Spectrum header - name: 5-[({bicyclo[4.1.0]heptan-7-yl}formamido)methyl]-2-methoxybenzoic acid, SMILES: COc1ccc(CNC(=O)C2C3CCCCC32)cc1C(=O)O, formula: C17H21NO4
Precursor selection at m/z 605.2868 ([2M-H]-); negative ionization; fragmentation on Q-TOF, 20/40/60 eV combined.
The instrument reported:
m/z 119.050: 0.17 C8H7O-;
m/z 138.092: 0.30 C8H12NO-;
m/z 228.139: 0.31 C15H18NO-;
m/z 256.134: 0.02 C16H18NO2-;
m/z 258.150: 0.10 C16H20NO2-;
m/z 302.141: 1.00 C17H20NO4-
CCS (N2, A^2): 240.8
